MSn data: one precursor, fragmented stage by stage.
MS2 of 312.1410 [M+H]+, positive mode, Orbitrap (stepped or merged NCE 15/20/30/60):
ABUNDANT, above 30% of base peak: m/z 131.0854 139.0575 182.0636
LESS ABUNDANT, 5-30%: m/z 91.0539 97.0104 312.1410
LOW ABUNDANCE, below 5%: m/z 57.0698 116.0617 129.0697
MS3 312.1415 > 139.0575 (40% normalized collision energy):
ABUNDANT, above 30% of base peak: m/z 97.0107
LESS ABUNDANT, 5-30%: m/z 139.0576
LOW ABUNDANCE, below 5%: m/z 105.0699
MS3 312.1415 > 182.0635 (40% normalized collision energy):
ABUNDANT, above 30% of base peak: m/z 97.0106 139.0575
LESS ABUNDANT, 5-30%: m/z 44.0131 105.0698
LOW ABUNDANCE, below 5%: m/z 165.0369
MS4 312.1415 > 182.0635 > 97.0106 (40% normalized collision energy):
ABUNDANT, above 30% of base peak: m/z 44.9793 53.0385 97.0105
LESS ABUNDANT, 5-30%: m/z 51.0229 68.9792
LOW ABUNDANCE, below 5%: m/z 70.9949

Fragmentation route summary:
C19H22NOS+ -(C11H11NO)-> C8H11S+
C19H22NOS+ -(C10H10)-> C9H12NOS+ -(C4H7NO)-> C5H5S+
{"formula": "C19H21NOS", "smiles": "O=C(NC1CCCc2ccccc21)c1csc2c1CCCC2"}
